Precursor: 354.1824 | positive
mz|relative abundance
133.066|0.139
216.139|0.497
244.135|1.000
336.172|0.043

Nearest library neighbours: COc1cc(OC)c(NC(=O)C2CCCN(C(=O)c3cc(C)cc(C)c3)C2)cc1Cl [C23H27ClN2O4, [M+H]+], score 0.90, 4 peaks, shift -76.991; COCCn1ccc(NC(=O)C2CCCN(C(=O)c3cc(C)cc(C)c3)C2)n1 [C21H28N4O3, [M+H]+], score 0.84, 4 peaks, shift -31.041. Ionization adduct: [M+H]+. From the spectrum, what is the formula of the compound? C20H23N3O3. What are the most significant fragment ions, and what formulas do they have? 336.172 C20H22N3O2+, 244.135 C15H18NO2+, 216.139 C14H18NO+, 133.066 C9H9O+. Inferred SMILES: Cc1cc(C)cc(C(=O)N2CCCCC2C(=O)Nc2ncccc2O)c1. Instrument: Bruker timsTOF Pro 2. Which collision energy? 20 eV.
